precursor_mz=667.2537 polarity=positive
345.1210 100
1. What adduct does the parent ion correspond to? [2M+Na]+
2. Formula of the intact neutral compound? C19H18N2O3
3. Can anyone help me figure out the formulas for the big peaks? 345.1210 C19H18N2NaO3+
4. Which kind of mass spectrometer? Bruker timsTOF Pro 2
5. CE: stepped 20/40/60 eV
6. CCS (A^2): 249.8
